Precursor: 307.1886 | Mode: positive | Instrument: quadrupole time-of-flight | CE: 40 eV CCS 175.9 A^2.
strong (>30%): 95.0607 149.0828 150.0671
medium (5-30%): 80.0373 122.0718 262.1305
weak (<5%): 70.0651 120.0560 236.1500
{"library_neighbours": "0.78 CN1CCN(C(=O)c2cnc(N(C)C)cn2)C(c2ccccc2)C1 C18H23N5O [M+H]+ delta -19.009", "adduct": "[M+H]+", "formula": "C14H22N6O2", "precursor_ion": "C14H23N6O2+", "diagnostic_ions": "70.0651 = pyrrolinium (proline/pyrrolidine immonium)", "rdbe": "7", "smiles": "CCNC(=O)N1CCC(NC(=O)c2cnc(N(C)C)cn2)C1"}
